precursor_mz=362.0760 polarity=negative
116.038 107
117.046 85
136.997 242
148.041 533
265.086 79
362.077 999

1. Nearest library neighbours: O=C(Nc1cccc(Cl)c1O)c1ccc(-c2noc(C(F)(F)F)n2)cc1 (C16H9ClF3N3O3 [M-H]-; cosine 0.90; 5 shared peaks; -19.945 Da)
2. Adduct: [M-H]-
3. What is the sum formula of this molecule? C17H12F3N3O3
4. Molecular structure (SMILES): Cc1ccc(O)c(NC(=O)c2ccc(-c3noc(C(F)(F)F)n3)cc2)c1
5. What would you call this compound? N-(2-hydroxy-5-methylphenyl)-4-[5-(trifluoromethyl)-1,2,4-oxadiazol-3-yl]benzamide
6. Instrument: Bruker timsTOF Pro 2
7. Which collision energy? 20/40/60 eV combined
8. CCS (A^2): 183.5
